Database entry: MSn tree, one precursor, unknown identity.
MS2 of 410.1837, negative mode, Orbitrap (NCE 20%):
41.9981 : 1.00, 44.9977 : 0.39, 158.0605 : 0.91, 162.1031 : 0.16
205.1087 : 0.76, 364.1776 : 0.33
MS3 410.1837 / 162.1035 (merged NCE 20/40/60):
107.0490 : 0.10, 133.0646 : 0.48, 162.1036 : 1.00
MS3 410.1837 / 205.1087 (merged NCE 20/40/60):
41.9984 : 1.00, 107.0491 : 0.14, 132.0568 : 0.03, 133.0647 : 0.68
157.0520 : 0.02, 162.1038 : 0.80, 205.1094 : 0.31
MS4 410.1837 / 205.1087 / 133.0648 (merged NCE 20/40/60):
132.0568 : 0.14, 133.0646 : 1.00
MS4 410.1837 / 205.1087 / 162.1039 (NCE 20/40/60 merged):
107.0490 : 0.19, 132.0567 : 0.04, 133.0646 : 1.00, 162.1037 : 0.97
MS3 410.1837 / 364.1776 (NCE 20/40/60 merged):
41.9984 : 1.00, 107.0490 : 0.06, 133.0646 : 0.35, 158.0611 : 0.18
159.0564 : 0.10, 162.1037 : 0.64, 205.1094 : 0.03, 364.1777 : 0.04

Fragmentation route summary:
C21H24N5O4-, minus C12H12N2O4 gives C9H12N3-
C21H24N5O4-, minus C11H11NO3 gives C10H13N4O-, minus C3H6NO gives C7H7N3-
C21H24N5O4-, minus C11H11NO3 gives C10H13N4O-, minus CHNO gives C9H12N3-
C21H24N5O4-, minus CH2O2 gives C20H22N5O2-
{"adduct": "[M+HCOO]-", "formula": "C20H23N5O2", "smiles": "C1(NC(=O)Nc2ccc(N3CCCC3)nc2)CC(=O)N(c2ccccc2)C1"}
